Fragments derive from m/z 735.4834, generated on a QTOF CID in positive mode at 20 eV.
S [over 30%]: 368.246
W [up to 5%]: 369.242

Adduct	[2M+H]+
Neutral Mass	367.2372
Formula	C21H29N5O
Fragments	368.246 C21H30N5O+
